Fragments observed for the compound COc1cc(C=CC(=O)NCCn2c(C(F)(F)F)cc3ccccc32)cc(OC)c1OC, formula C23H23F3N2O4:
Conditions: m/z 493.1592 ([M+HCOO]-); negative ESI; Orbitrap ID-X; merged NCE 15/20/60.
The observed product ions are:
30-100%: 44.9978,184.0376 [C9H5F3N-],447.1525 [C23H22F3N2O4-]
